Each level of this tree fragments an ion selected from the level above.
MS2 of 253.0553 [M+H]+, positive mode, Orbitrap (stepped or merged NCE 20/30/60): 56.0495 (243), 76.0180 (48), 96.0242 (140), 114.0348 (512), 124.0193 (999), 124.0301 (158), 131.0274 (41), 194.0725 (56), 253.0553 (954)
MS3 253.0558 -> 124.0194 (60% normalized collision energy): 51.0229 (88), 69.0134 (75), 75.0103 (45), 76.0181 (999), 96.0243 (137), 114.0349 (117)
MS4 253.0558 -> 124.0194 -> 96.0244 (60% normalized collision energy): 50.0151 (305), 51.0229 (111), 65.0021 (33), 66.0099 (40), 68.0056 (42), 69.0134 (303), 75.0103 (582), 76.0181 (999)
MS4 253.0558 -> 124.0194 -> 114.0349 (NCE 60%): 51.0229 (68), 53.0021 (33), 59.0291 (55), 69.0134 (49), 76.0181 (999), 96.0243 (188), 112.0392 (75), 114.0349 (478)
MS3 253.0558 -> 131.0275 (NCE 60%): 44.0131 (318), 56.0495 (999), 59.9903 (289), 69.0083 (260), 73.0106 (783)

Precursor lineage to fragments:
C10H10FN4OS+ -(C4H7N3S)-> C6H3FNO+ -(CO)-> C5H3FN+
FORMULA: C10H9FN4OS
SMILES: c1nc(F)ccc1C(=O)Nc1nnc(CC)s1
